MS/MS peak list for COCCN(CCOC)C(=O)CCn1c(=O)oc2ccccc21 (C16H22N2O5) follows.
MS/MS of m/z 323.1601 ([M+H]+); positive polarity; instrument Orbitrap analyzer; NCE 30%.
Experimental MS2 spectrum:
(156.1015 1000); (148.0389 268); (190.0496 246); (134.1172 63); (55.0176 45); (291.1346 44); (187.0976 39); (102.0910 34)
